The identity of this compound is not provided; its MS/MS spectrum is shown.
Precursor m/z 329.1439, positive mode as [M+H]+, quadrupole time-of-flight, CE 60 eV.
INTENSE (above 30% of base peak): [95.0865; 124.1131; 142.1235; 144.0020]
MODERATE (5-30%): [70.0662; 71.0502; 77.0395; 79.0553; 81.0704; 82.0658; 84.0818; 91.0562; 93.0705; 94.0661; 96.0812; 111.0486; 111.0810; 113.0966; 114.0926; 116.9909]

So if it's [M+H]+, the molecule itself is 329.1439 - 1.0073 = 328.1366 Da.
Accurate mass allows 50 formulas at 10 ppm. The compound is C16H22ClFN2O2 (+3.8 ppm, 6 rings plus double bonds).
Diagnostic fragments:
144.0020 C6H4ClFN+, loss of C10H19NO2
142.1235 C8H16NO+, loss of C8H7ClFNO
124.1131 C8H14N+, loss of C8H9ClFNO2
113.0966 C7H13O+, loss of C9H10ClFN2O
111.0810 C7H11O+, loss of C9H12ClFN2O
96.0812 C6H10N+, loss of C10H13ClFNO2
95.0865 C7H11+, loss of C9H12ClFN2O2
81.0704 C6H9+, loss of C10H14ClFN2O2
70.0662 C4H8N+, loss of C12H15ClFNO2; pyrrolinium (proline/pyrrolidine immonium)
Compound: CCC1(CO)CCCN1CCC(=O)Nc1ccc(Cl)cc1F; Formula: C16H22ClFN2O2
